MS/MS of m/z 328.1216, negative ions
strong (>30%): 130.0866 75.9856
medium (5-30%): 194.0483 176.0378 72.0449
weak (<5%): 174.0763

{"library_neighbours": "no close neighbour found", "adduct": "[M-H]-", "neutral_mass": "329.1297", "formula": "C15H23NO5S", "precursor_ion": "C15H22NO5S-", "fragments": "194.0483 C6H12NO4S-, 176.0378 C6H10NO3S-, 130.0866 C6H12NO2-, 75.9856 CH2NOS-, 72.0449 C3H6NO-", "groups": "alcohol; methoxy; sulfonamide; benzene ring", "smiles": "COc1ccc(CCS(=O)(=O)NCC2(O)CCOCC2)cc1", "instrument": "Orbitrap ID-X", "collision_energy": "NCE 30%"}
